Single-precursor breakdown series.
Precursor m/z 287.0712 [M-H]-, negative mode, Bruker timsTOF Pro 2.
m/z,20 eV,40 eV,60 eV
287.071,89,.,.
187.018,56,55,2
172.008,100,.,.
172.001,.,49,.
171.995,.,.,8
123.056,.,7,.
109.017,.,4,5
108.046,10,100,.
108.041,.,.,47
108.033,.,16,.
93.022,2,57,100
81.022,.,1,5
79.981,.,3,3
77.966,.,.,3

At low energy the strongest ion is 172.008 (C6H6NO3S-), but at high energy 93.022 (C5H3NO-) outgrows it.
Fragments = 187.018 C6H7N2O3S-; 172.008 C6H6NO3S-; 108.046 C6H6NO-; 93.022 C5H3NO-
Formula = C11H16N2O5S
Smiles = O(C)c1cncc(S(=O)(=O)NC(C(=O)O)C(C)C)c1
Name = (2S)-2-(5-methoxypyridine-3-sulfonamido)-3-methylbutanoic acid
